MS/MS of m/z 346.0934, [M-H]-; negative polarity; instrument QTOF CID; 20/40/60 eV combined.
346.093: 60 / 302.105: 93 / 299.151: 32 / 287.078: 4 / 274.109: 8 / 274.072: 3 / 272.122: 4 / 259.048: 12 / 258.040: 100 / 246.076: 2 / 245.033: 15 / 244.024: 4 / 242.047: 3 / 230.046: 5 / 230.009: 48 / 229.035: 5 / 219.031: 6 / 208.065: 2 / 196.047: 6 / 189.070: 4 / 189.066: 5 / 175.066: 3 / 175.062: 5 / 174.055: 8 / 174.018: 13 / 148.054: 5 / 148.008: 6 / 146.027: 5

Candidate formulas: C17H17NO7 (+0.5 ppm), C10H14FN7O6 (+4.9 ppm), C14H21NO7S (-9.2 ppm), C12H15F2N5O5 (-9.9 ppm); 79 CHNOPSFCl formulas within 10 ppm
What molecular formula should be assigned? C17H17NO7
Assign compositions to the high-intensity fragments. 302.105 C16H16NO5-, 287.078 C15H13NO5-, 274.109 C15H16NO4-, 259.048 C13H9NO5-, 258.040 C13H8NO5-, 174.055 C10H8NO2-, 174.018 C9H4NO3-, 148.054 C9H8O2-
Best-matching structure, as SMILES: COc1cc(C(=O)NCc2cc(C(=O)O)c(C)o2)cc2c1OCCO2
